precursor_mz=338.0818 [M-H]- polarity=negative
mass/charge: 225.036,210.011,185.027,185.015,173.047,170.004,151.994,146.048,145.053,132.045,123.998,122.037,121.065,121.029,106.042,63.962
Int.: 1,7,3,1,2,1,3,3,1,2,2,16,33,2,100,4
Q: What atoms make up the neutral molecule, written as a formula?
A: C14H17N3O5S
Q: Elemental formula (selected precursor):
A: C14H16N3O5S-
Q: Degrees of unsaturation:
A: 8
Q: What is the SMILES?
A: c1cc(OC)cc(C)c1S(=O)(=O)Nc1cc(C(=O)OCC)n[nH]1
Q: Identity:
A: ethyl 5-(4-methoxy-2-methylbenzenesulfonamido)-1H-pyrazole-3-carboxylate
Q: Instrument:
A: Bruker timsTOF Pro 2
Q: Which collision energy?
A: 60 eV
Q: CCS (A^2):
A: 181.3
